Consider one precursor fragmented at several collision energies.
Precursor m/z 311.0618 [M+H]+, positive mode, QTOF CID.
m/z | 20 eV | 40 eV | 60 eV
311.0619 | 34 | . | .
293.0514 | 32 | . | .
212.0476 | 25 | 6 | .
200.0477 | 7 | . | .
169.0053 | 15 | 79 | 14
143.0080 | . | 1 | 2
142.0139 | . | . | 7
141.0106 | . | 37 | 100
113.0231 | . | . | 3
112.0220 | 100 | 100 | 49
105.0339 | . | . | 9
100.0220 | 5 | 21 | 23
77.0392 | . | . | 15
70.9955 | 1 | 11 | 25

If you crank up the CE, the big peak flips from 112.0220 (C5H6NS+) to 141.0106 (C7H6ClO+).
Identify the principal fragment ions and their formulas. 293.0514 C14H14ClN2OS+, 212.0476 C10H11ClNO2+, 169.0053 C8H6ClO2+, 141.0106 C7H6ClO+, 112.0220 C5H6NS+, 100.0220 C4H6NS+, 77.0392 C6H5+. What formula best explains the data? C14H15ClN2O2S. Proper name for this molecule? 2-chloro-4-({methyl[(2-methyl-1,3-thiazol-5-yl)methyl]amino}methyl)benzoic acid. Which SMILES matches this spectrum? Cc1ncc(CN(C)Cc2ccc(C(=O)O)c(Cl)c2)s1.
